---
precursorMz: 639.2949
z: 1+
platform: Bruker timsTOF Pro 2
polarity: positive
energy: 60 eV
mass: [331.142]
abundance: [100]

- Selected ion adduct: [2M+Na]+
- Formula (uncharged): C19H20N2O2
